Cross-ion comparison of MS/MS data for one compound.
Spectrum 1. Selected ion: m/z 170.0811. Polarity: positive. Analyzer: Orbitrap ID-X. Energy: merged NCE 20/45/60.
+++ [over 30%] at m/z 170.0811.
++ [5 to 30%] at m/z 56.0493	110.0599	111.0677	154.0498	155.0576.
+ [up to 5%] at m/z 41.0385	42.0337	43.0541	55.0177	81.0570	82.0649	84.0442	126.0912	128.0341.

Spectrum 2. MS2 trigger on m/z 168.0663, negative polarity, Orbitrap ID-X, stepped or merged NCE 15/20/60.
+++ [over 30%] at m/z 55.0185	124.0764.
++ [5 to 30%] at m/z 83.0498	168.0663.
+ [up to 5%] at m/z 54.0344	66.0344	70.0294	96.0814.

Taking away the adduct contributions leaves 169.0738 from 170.0811 as [M+H]+, 169.0736 from 168.0663 as [M-H]-.
Which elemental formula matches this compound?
C8H11NO3
Assign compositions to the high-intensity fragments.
from the [M+H]+ precursor, 155.0576 C7H9NO3+; 154.0498 C7H8NO3+; 111.0677 C6H9NO+; 110.0599 C6H8NO+; 56.0493 C3H6N+
Best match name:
4-methyl-2-(propan-2-yl)-1,3-oxazole-5-carboxylic acid
What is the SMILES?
Cc1nc(C(C)C)oc1C(=O)O
